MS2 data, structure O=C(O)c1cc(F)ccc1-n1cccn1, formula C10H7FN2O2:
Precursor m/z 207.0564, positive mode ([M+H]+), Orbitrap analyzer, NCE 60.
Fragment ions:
ProductMz, Relative intensity
134.040, 100
107.029, 76
152.050, 26
108.024, 20
189.046, 19
148.030, 15
146.040, 13
162.035, 13
148.019, 12
123.035, 10
113.039, 10
171.035, 9
181.041, 9
122.016, 8
110.040, 7
163.030, 7
122.040, 7
83.029, 6
138.035, 5
160.043, 4
